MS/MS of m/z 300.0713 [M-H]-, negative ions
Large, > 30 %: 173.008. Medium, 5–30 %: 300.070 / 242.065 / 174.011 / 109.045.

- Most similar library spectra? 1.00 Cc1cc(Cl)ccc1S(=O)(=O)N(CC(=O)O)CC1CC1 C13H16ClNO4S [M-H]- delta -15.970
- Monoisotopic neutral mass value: 301.0784
- MolecularFormula: C13H16FNO4S
- Peak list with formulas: 242.065 C11H13FNO2S-, 173.008 C7H6FO2S-, 109.045 C7H6F-
- Degrees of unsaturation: 6
- Functional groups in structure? carboxylic acid; sulfonamide; benzene ring; aryl fluoride
- Translate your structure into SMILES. Cc1cc(S(=O)(=O)N(CC(=O)O)C2CCC2)ccc1F
- MS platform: Bruker timsTOF Pro 2
- Collision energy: 20 eV
- CCS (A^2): 175.6
